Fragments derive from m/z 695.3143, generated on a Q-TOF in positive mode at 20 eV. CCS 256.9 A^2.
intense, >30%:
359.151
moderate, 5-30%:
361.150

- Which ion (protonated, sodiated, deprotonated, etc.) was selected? [2M+Na]+
- Molecular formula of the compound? C16H24N4O2S
- Total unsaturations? 7
